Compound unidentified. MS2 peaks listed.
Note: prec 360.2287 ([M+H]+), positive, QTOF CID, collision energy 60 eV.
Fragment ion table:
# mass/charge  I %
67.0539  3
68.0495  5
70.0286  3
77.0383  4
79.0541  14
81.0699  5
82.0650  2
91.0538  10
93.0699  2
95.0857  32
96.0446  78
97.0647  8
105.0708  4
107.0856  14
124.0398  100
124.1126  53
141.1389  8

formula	C20H29N3O3
smiles	CCC1CC1C(=O)NCC1C2CCCC1N(C(=O)CCc1ccon1)C2
name	2-ethyl-N-({6-[3-(1,2-oxazol-3-yl)propanoyl]-6-azabicyclo[3.2.1]octan-8-yl}methyl)cyclopropane-1-carboxamide
